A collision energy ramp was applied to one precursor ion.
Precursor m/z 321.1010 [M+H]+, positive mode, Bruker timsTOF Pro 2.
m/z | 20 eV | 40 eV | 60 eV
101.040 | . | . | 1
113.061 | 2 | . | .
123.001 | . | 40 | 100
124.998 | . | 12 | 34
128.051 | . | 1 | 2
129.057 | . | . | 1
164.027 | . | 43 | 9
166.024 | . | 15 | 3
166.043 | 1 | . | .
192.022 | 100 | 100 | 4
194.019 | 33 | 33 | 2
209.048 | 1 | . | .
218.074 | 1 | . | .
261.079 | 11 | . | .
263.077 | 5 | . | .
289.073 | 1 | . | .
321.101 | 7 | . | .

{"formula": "C16H17ClN2O3", "smiles": "C1(C(NC(=O)c2c(Cl)c3ccccc3n2C)C(=O)OC)CC1", "name": "methyl 2-[(3-chloro-1-methyl-1H-indol-2-yl)formamido]-2-cyclopropylacetate"}
